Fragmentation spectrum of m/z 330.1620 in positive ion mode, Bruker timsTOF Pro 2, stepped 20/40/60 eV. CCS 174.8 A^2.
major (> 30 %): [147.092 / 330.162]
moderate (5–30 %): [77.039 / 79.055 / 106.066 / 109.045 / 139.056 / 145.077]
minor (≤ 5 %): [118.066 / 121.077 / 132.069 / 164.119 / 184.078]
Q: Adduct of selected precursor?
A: [M+H]+
Q: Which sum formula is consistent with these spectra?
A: C18H20FN3O2
Q: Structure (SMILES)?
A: COc1ccc(F)cc1CC(=O)NC1CCCc2nc(C)ncc21
